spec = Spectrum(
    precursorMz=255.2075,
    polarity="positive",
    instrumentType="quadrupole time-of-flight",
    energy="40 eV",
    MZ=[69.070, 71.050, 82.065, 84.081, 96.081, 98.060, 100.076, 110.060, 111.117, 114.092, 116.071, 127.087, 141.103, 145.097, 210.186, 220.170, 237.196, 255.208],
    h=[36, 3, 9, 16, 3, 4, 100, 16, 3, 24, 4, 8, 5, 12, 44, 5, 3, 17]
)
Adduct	[M+H]+
Neutral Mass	254.1994
Fragments	210.186 C13H24NO+; 100.076 C5H10NO+; 69.070 C5H9+
Neutral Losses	CH3NO (formamide (or NH3 + CO)) to 210.186
Formula	C14H26N2O2
Groups	amide; alcohol; tertiary amine; piperidine
Smiles	NC(=O)C1(O)CCCN(CC2CCCCCC2)C1
